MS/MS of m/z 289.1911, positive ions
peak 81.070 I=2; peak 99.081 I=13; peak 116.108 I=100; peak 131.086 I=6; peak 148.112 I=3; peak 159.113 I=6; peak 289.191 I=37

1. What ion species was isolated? [M+H]+
2. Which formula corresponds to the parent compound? C17H24N2O2
3. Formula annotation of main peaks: 159.113 C7H15N2O2+; 131.086 C10H11+; 116.108 C6H14NO+; 99.081 C6H11O+
4. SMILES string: CC(NC(=O)NC1(C)Cc2ccccc2C1)C1CCOC1
5. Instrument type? Bruker timsTOF Pro 2
6. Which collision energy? 20 eV
7. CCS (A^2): 164.6
